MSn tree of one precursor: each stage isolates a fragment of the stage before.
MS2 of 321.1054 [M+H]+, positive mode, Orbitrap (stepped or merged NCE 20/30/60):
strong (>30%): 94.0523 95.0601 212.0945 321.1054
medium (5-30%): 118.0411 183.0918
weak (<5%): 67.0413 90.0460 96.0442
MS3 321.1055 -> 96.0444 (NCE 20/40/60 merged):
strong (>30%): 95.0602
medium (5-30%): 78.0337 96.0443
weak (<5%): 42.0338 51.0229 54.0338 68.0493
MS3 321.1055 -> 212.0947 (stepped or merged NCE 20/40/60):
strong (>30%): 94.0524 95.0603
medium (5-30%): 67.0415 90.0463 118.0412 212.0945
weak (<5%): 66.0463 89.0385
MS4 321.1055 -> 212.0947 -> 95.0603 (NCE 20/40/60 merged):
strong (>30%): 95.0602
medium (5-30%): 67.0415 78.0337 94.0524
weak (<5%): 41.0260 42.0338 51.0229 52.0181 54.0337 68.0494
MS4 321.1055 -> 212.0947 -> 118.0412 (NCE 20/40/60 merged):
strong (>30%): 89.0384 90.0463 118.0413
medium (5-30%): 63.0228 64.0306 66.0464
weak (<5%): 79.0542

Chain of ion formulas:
C19H17N2OS+ -(C6H5S)-> C13H12N2O+ -(C8H5O)-> C5H7N2+
C19H17N2OS+ -(C6H5S)-> C13H12N2O+ -(C5H6N2)-> C8H6O+
Which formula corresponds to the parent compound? C19H16N2OS
Canonical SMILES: O=C(Nc1ccncc1)C(Sc1ccccc1)c1ccccc1
Which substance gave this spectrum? 2-phenyl-2-(phenylsulfanyl)-N-(pyridin-4-yl)acetamide
